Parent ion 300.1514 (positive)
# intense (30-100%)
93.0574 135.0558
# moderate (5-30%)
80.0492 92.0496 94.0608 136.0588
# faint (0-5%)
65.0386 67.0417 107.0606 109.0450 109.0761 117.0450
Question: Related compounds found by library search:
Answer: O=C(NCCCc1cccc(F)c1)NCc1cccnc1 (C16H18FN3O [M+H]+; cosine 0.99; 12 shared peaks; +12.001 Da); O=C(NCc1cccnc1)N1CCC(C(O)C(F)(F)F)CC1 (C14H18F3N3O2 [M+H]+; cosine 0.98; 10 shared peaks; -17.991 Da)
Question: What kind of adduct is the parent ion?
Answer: [M+H]+
Question: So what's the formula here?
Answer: C17H18FN3O
Question: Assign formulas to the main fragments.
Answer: 135.0558 C7H7N2O+; 109.0450 C7H6F+; 93.0574 C6H7N+; 92.0496 C6H6N+; 80.0492 C5H6N+
Question: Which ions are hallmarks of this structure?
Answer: 109.0450 = fluorobenzyl
Question: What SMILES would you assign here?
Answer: O=C(NCc1cccnc1)NC1CC(c2cccc(F)c2)C1
Question: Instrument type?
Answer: Bruker timsTOF Pro 2
Question: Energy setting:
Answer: 60 eV
Question: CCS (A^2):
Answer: 183.8
